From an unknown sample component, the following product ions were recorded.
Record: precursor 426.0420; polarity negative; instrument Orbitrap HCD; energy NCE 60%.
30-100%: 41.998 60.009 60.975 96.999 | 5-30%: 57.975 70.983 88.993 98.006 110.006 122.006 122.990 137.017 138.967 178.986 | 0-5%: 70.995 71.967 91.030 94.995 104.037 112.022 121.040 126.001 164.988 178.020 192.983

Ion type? [M-H]-. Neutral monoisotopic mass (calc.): 427.0508. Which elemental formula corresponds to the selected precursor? C16H16N3O7S2-. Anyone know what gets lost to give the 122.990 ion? C10H13N3O6S. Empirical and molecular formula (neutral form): C16H17N3O7S2. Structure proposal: COC1(NC(=O)Cc2cccs2)C(=O)N2C(C(=O)O)=C(COC(N)=O)CSC21. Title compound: cefoxitin.
